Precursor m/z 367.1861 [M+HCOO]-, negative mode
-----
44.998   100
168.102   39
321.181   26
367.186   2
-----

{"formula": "C17H26N2O4", "precursor_ion": "C18H27N2O6-", "smiles": "COc1ccc(NC(=O)NCC(O)C2CCCCC2)c(OC)c1", "instrument": "Orbitrap ID-X", "collision_energy": "NCE 15%"}
